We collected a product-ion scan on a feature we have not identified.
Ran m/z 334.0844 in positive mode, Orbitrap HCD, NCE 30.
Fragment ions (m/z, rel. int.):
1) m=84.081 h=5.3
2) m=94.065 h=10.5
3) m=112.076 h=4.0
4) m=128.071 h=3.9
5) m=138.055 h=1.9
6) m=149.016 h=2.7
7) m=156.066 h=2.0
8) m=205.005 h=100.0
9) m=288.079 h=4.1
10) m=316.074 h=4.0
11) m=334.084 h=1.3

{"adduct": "[M+H]+", "formula": "C17H16ClNO4", "smiles": "O=C(O)C1CCCN(C(=O)c2ccc(-c3ccccc3Cl)o2)C1"}
